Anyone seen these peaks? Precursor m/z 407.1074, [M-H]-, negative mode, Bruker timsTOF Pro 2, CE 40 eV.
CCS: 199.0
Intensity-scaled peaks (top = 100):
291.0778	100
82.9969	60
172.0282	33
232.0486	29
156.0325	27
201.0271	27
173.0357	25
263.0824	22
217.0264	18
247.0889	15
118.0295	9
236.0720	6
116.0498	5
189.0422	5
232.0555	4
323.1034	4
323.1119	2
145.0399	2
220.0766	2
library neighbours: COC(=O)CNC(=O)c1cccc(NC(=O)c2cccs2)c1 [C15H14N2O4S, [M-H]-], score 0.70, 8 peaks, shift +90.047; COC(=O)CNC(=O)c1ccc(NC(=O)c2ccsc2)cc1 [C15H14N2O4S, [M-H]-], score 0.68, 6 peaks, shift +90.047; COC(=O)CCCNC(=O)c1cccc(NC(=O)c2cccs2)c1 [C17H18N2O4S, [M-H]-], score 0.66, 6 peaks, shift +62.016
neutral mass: 408.1144
candidate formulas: C22H20N2O4S (+0.7 ppm), C12H18F6N6OS (-5.0 ppm), C15H31ClFO3PS2 (+5.4 ppm), C23H18F2N2OS (+9.5 ppm); 209 CHNOPSFCl formulas within 10 ppm
formula: C22H20N2O4S
fragments: 291.0778 C17H11N2O3-, 263.0824 C16H11N2O2-, 247.0889 C16H11N2O-, 236.0720 C15H10NO2-, 232.0486 C11H8N2O4-, 118.0295 C7H4NO-, 116.0498 C8H6N-, 82.9969 C4H3S-
smiles: COC(=O)C(Cc1ccccc1)NC(=O)c1cccc(NC(=O)c2cccs2)c1
name: methyl (2S)-3-phenyl-2-{[3-(thiophene-2-amido)phenyl]formamido}propanoate
